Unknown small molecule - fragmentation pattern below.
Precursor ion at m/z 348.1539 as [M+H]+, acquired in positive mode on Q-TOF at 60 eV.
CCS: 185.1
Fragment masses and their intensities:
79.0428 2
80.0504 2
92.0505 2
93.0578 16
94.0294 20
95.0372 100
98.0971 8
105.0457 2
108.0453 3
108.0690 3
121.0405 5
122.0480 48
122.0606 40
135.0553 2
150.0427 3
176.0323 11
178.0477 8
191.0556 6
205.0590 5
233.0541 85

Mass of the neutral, [M+H]+ basis: 348.1539 - 1.0073 = 347.1466 Da
Formula: C15H20F3N3O3, +2.7 ppm, RDBE 6 (one of 62 candidates at 10 ppm).
Annotated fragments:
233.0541 C9H8F3N2O2+, loss of C6H13NO
178.0477 C7H7F3NO+, loss of C8H14N2O2
176.0323 C7H5F3NO+, loss of C8H16N2O2
122.0480 C6H6N2O+, loss of C9H15F3NO2
93.0578 C6H7N+, loss of C9H14F3N2O3
Bond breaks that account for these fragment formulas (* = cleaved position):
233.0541 *C(=O)NCc1ccncc1OCC(F)(F)F
178.0477 *c1ccncc1OCC(F)(F)F
176.0323 *c1ccncc1OCC(F)(F)F
122.0480 *NCc1ccncc1O*
This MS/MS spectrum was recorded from CC1CN(C(=O)NCc2ccncc2OCC(F)(F)F)CC(C)O1, which has the formula C15H20F3N3O3.
